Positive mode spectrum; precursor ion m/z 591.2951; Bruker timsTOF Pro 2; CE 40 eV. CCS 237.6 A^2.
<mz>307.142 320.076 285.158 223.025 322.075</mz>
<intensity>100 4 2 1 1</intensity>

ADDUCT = [2M+Na]+
FORMULA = C17H20N2O2
